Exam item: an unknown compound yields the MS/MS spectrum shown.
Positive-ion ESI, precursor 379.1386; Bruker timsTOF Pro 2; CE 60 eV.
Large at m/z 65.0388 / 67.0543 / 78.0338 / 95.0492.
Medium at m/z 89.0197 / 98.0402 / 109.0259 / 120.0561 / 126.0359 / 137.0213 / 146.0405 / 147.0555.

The [M+H]+ assignment implies a neutral mass of 379.1386 - 1.0073 = 378.1313 Da.
Elemental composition C18H17F3N4O2 (+2.5 ppm, RDBE 11), picked from 126 formulas within 10 ppm.
The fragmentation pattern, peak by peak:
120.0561 C6H6N3+, loss of C12H12F3NO2
109.0259 C4H4F3+, loss of C14H14N4O2
95.0492 C6H7O+, loss of C12H11F3N4O
89.0197 C4H3F2+, loss of C14H15FN4O2
78.0338 C5H4N+, loss of C13H14F3N3O2
67.0543 C5H7+, loss of C13H11F3N4O2
65.0388 C5H5+, loss of C13H13F3N4O2
Here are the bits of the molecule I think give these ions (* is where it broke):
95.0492 *C(=O)C#CC(C)C
78.0338 *c1ccccn1
67.0543 *C#CC(C)C
65.0388 *C#CC(C)C
The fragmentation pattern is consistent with CC(C)C#CC(=O)N1CCC(c2nc(-c3ccccn3)no2)(C(F)(F)F)C1, formula C18H17F3N4O2.
